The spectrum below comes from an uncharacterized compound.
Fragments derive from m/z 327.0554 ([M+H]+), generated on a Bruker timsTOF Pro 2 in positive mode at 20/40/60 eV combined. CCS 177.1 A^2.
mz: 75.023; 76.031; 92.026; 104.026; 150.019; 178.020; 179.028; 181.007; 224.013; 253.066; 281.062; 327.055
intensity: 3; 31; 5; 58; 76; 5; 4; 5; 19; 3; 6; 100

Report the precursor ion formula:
C15H11N4O3S+
Key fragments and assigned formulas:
281.062 C15H11N3OS+; 150.019 C7H4NO3+; 76.031 C6H4+
Annotation, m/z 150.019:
C7H4NO3+
What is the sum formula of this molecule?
C15H10N4O3S
Which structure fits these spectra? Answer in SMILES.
O=C(Nc1nc(-c2ccccc2)ns1)c1cccc([N+](=O)[O-])c1
